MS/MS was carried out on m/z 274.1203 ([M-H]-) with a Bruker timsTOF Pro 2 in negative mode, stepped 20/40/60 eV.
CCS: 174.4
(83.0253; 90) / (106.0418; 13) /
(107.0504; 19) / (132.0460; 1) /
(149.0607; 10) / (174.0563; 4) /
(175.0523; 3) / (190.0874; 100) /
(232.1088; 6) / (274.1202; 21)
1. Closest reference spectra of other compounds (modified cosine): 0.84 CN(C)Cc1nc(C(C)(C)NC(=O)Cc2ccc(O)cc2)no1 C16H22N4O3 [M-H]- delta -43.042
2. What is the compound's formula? C14H17N3O3
3. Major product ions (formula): 190.0874 C11H12NO2-; 107.0504 C7H7O-; 83.0253 C3H3N2O-
4. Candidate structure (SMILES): Cc1nc(C(C)(C)NC(=O)c2ccc(C)c(O)c2)no1
